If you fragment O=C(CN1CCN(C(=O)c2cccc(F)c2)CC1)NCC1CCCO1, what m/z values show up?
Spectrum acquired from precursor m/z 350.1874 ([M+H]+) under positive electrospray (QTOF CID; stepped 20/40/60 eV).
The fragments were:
{"msms": [[75.0234,3,"C6H3+"],[95.0297,31,"C6H4F+"],[98.0844,4,"C5H10N2+"],[99.0922,13,"C5H11N2+"],[123.0245,100,"C7H4FO+"],[166.0667,23,"C9H9FNO+"],[192.0825,11,"C11H11FNO+"],[221.1090,91,"C12H14FN2O+"],[350.1882,56,"C18H25FN3O3+"]]}
CCS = 194.4
